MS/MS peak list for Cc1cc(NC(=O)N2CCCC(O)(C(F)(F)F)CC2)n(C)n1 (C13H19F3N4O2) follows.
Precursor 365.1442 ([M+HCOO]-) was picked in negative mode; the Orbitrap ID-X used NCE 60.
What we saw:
m=41.998 i=12 = CNO-
m=44.998 i=12
m=57.034 i=39 = C3H5O-
m=68.995 i=94 = CF3-
m=95.048 i=12 = C4H5N3-
m=110.072 i=100 = C5H8N3-
m=112.076 i=33 = C6H10NO-
